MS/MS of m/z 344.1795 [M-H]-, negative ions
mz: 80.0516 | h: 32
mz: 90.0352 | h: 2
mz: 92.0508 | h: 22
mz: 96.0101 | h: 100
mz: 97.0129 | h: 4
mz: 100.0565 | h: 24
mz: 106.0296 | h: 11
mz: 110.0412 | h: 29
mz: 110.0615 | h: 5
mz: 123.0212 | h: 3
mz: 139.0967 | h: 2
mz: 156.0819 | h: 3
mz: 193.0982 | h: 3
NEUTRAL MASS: 345.1864
FORMULA: C16H25F2N3O3
SMILES: CCC(CC)c1cc(CNC(=O)N2CCC(F)(F)C(CO)C2)on1
INSTRUMENT: Bruker timsTOF Pro 2
COLLISION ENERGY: 60 eV
CCS: 182.9
